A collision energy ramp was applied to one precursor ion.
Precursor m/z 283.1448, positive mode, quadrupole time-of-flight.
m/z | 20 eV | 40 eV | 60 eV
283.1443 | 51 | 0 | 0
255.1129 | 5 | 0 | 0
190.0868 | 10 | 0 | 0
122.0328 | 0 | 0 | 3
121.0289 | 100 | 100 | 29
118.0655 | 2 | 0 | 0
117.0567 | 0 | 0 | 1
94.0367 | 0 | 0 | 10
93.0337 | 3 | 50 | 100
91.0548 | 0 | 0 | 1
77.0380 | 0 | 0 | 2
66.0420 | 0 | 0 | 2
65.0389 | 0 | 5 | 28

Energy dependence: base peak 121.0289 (C7H5O2+) at low CE -> 93.0337 (C6H5O+) at high CE.
adduct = [M+H]+
fragments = 121.0289 C7H5O2+; 93.0337 C6H5O+; 65.0389 C5H5+
formula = C17H18N2O2
smiles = O=C(c1cccc(O)c1)N1CCC(Nc2ccccc2)C1
name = 3-[3-(phenylamino)pyrrolidine-1-carbonyl]phenol
